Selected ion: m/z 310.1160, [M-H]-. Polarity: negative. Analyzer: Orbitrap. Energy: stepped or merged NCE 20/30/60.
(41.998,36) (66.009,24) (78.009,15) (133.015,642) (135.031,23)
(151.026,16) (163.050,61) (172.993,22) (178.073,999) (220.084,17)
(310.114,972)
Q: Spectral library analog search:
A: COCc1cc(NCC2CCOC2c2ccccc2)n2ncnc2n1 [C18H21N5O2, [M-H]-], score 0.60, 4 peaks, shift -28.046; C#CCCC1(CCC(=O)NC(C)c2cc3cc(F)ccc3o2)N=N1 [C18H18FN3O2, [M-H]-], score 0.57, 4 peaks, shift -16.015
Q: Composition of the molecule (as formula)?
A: C12H17N5O5
Q: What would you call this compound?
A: N,N-Dimethylguanosine
Q: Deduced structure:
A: c1(=O)nc(N(C)C)[nH]c2c1ncn2C1OC(CO)C(O)C1O
